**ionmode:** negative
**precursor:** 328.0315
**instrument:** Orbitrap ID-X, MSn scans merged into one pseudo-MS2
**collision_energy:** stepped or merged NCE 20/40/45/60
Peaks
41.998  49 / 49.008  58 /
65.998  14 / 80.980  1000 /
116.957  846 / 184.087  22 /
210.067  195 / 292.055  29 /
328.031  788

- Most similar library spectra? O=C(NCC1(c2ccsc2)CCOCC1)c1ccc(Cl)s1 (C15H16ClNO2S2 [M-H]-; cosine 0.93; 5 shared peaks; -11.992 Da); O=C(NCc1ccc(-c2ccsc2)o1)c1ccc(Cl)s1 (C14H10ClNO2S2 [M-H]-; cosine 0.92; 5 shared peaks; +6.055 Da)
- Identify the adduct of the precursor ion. [M-H]-
- Which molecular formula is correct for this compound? C16H12ClN3OS
- Can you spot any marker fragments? 41.998 = cyanate
- Which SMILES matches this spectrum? Clc1ccc(C(=O)Nc2cnc(-c3ccc(C)cc3)nc2)s1
